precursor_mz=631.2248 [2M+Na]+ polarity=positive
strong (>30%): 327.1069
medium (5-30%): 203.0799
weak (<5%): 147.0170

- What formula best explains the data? C14H16N4O4
- Fragmentation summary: 327.1069 C14H16N4NaO4+, 203.0799 C9H12N2NaO2+, 147.0170 C5H4N2NaO2+
- Canonical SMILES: Cc1cc(NC(=O)N(C)C(C)c2cccc([N+](=O)[O-])c2)no1
- MS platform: Bruker timsTOF Pro 2
- Collision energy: 40 eV
- Collision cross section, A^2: 228.4
